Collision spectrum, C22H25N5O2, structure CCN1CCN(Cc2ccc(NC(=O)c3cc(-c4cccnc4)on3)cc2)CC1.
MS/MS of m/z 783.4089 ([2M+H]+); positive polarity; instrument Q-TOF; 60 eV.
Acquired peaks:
Mass: 278.093 115.123 132.047 113.108 107.049
Rel. Int.: 100 7 6 2 2
ion: [C16H12N3O2+] [C6H15N2+] [C8H6NO+] [C6H13N2+] -
CCS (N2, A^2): 292.3
